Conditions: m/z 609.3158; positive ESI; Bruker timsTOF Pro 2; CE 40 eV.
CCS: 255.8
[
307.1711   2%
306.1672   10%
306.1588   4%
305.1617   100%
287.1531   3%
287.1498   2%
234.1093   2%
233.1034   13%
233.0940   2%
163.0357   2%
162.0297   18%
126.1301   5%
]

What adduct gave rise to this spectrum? [2M+H]+. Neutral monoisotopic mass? 304.1535. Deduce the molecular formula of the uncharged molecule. C15H20N4O3. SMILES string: c1(C(=O)N2CC(CC)OC(CC)C2)ccc2[nH]c(=O)[nH]c2n1.
